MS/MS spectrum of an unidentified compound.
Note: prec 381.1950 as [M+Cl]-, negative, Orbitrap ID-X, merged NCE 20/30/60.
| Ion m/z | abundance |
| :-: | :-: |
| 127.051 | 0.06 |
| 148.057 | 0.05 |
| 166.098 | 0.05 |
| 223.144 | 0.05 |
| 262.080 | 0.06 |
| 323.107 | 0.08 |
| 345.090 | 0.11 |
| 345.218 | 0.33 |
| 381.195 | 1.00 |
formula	C20H30N2O3
groups	amide
smiles	O=C(NC1COCC1NC(=O)C1CCC=CCC1)C1CCC=CCC1
